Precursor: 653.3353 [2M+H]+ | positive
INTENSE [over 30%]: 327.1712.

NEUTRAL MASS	326.1630
FORMULA	C19H22N2O3
FRAGMENTS	327.1712 C19H23N2O3+
INSTRUMENT	Bruker timsTOF Pro 2
COLLISION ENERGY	20 eV
CCS	262.5
